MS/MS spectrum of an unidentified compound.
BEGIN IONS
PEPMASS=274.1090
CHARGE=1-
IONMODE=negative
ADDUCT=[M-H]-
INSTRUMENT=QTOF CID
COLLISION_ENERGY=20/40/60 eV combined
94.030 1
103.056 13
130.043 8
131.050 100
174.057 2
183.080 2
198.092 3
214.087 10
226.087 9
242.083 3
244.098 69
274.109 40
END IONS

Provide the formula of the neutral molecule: C15H17NO4. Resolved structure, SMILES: O=C(NCC1(CO)COC1)C1=Cc2ccccc2OC1. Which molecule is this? N-{[3-(hydroxymethyl)oxetan-3-yl]methyl}-2H-chromene-3-carboxamide.
